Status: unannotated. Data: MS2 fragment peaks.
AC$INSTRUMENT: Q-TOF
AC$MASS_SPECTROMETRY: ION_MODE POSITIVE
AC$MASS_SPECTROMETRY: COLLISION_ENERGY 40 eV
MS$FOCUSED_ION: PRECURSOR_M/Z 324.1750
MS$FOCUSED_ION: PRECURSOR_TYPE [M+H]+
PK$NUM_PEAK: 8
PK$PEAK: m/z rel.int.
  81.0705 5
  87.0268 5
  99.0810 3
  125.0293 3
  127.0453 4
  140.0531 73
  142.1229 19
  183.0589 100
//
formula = C16H25N3O2S
groups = urea; morpholine; thiazole
smiles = CCc1cnc(CCNC(=O)N2CCOC3(CCCC3)C2)s1
